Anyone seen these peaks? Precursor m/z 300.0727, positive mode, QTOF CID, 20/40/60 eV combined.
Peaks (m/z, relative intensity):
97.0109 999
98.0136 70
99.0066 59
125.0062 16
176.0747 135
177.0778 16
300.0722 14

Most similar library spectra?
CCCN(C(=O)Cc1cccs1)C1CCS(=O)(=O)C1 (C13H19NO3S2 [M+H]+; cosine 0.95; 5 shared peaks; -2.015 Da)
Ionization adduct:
[M+H]+
What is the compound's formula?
C13H17NO3S2
Give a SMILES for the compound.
O=C(Cc1cccs1)N(C1CC1)C1CCS(=O)(=O)C1
